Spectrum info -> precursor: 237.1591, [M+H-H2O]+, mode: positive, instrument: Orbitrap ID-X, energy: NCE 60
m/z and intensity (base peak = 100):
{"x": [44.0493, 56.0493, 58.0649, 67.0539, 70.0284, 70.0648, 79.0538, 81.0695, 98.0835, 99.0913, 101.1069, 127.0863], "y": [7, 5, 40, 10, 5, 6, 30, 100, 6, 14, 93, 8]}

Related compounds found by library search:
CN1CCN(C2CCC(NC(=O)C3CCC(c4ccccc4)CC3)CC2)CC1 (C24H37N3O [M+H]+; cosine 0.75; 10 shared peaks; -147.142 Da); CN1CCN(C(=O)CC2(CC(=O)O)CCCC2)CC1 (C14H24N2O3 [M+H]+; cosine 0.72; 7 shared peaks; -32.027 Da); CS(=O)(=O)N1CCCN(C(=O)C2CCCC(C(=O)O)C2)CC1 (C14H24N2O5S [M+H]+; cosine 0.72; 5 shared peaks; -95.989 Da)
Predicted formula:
C13H22N2O3
Which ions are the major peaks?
127.0863 C6H11N2O+; 101.1069 C5H13N2+; 99.0913 C5H11N2+; 81.0695 C6H9+; 79.0538 C6H7+; 67.0539 C5H7+; 58.0649 C3H8N+; 44.0493 C2H6N+
Proposed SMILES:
CN1CCN(C(=O)CC2(C(=O)O)CCCC2)CC1
